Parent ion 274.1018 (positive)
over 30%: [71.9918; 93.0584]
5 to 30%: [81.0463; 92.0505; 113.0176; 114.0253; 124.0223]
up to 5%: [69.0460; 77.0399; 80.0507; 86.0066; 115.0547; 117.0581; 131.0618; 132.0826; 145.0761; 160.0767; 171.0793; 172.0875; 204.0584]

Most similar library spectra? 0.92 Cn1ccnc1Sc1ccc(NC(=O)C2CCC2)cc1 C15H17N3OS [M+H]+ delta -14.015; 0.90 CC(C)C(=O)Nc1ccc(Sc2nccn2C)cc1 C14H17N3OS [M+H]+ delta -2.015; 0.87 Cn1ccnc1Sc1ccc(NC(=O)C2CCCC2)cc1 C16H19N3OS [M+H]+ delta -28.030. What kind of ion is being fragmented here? [M+H]+. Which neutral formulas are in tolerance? C9H10F3N7 (-1.7 ppm), C19H12FN (-3.1 ppm), C14H15N3OS (+3.4 ppm), C9H15F4N3S (+8.2 ppm), C7H12FN9S (+9.1 ppm); 28 CHNOPSFCl formulas within 10 ppm. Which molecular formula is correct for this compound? C14H15N3OS. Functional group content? amide; benzene ring; imidazole. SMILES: Cn1ccnc1Sc1ccc(NC(=O)C2CC2)cc1. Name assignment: N-{4-[(1-methyl-1H-imidazol-2-yl)sulfanyl]phenyl}cyclopropanecarboxamide. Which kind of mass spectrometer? Bruker timsTOF Pro 2. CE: 60 eV. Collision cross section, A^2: 168.3.
